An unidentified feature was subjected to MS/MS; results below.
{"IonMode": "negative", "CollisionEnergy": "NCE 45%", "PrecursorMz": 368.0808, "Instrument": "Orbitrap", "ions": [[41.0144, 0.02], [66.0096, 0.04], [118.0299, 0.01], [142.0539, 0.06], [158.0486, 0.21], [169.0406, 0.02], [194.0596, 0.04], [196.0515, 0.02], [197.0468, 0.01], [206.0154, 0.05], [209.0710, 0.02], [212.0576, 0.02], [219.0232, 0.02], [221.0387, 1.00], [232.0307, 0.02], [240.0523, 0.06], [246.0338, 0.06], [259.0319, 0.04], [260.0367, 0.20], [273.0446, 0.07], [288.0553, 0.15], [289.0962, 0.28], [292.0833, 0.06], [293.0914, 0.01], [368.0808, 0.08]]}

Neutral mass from [M-H]-: 368.0808 + 1.0073 = 369.0881 Da.
Mass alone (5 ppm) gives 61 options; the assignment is C17H15N5O3S, error -4.0 ppm, RDBE 13.
Product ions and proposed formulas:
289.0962 C16H11N5O-, loss of CH3O2S
288.0553 C12H10N5O2S-, loss of C5H4O
273.0446 C12H9N4O2S-, loss of C5H5NO
Fragments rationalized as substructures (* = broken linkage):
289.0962 *c1ccc(-c2cnc(NCc3ccco3)n3cnnc23)cc1
288.0553 *Nc1ncc(-c2ccc(S(C)(=O)=O)cc2)c2nncn12
273.0446 *c1ncc(-c2ccc(S(C)(=O)=O)cc2)c2nncn12
Which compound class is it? Organoheterocyclic compounds / Triazolopyrimidines
Everything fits CS(=O)(=O)c1ccc(-c2cnc(NCc3ccco3)n3cnnc23)cc1, a C17H15N5O3S molecule.
